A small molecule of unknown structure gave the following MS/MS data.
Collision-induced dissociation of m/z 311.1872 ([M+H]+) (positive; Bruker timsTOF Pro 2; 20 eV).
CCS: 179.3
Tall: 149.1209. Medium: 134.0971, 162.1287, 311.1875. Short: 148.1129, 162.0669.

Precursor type [M+H]+; M(neutral) = 311.1872 - 1.0073 = 310.1799 Da.
Of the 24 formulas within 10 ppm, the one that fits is C18H22N4O (+1.8 ppm, RDBE 10).
Working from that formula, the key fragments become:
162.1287 C11H16N+, loss of C7H7N3O
149.1209 C10H15N+, loss of C8H8N3O
134.0971 C9H12N+, loss of C9H11N3O
It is N-ethyl-2,4-dimethyl-N-{[3-(1-methyl-1H-pyrazol-4-yl)-1,2-oxazol-5-yl]methyl}aniline, C18H22N4O; SMILES string c1(CN(CC)c2ccc(C)cc2C)cc(-c2cnn(C)c2)no1.
